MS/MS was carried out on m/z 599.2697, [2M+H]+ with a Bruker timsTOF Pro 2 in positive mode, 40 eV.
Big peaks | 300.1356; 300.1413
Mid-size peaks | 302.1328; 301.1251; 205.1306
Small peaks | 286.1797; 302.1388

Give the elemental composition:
C13H21N3O3S
Precursor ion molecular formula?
C26H43N6O6S2+
